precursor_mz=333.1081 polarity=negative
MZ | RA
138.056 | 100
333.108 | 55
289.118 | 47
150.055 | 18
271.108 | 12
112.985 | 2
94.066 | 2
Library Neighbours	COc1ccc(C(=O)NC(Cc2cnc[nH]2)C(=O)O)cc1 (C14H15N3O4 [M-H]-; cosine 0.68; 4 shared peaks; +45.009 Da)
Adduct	[M-H]-
Candidate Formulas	C9H21ClF2N6OS (-0.1 ppm), C25H15F (-1.2 ppm), C14H23ClF4S (+2.6 ppm), C16H18N2O6 (-3.3 ppm); 36 CHNOPSFCl formulas within 5 ppm
Formula	C16H18N2O6
Fragments	289.118 C15H17N2O4-, 271.108 C15H15N2O3-, 150.055 C8H8NO2-, 138.056 C7H8NO2-
Neutral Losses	CO2 (carbon dioxide) to 289.118
Rdbe	9
Smiles	C(=O)(O)C1C2C(NC(=O)c3cccc(OC)c3)CC(N)(C(=O)O)C12
Instrument	Orbitrap ID-X
Collision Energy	20% (normalized)
